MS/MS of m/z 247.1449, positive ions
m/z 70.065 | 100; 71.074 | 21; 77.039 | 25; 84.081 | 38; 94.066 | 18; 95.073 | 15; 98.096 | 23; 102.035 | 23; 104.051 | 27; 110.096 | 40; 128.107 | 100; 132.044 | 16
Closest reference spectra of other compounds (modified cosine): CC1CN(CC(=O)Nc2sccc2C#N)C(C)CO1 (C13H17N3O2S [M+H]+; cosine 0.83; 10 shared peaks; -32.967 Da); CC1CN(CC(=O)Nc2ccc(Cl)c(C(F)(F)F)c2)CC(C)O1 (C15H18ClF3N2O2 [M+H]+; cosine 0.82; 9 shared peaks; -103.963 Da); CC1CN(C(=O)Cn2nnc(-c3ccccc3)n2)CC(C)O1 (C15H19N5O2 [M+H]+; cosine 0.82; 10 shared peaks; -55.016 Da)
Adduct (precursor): [M+H]+
If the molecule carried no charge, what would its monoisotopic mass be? 246.1368
Which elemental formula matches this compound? C14H18N2O2
SMILES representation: CC1CN(Cc2nc3ccccc3o2)C(C)CO1
Which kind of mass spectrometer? Bruker timsTOF Pro 2
Energy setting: 60 eV
CCS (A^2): 156.2
